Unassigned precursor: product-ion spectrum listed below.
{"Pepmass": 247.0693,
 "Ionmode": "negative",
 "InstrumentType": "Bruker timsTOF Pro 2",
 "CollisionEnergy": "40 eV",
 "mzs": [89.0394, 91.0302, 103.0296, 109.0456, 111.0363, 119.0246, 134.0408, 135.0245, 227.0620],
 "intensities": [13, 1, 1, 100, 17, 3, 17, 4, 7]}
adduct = [M-H]-
formula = C13H10F2N2O
smiles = O=C(Cc1cccc(F)c1)Nc1ccncc1F
